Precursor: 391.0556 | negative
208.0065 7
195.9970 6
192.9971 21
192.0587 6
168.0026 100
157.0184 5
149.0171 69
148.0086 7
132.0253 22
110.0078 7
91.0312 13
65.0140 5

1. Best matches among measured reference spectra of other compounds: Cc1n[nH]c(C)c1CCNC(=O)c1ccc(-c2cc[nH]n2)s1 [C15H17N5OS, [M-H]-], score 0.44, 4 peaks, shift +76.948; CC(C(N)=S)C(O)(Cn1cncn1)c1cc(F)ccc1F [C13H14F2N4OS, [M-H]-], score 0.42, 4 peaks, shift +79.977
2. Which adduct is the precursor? [M-H]-
3. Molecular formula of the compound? C16H14ClFN6OS
4. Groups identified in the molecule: amide; tertiary amine; benzene ring; thiazole; aryl fluoride; aryl chloride
5. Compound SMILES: CN1CCc2nc(NC(=O)c3cn(-c4cccc(Cl)c4F)nn3)sc2C1
6. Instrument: Bruker timsTOF Pro 2
7. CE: 60 eV
8. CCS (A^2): 200.2
